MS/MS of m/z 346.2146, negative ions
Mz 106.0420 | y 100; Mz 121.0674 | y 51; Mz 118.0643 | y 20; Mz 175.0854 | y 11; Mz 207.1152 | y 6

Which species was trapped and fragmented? [M-H]-. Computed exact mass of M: 347.2209. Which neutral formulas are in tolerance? C16H30FN3O4 (-0.5 ppm), C18H34ClNO3 (-2.4 ppm), C19H29N3O3 (+2.8 ppm), C17H31F2N3S (+3.5 ppm); 20 CHNOPSFCl formulas within 10 ppm. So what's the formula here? C19H29N3O3. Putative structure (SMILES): COc1ccccc1CCNC(=O)CNC(=O)NC1CCC(C)CC1. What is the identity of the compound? N-[2-(2-methoxyphenyl)ethyl]-2-({[(1r,4r)-4-methylcyclohexyl]carbamoyl}amino)acetamide. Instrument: Bruker timsTOF Pro 2. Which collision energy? 40 eV. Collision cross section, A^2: 189.9.
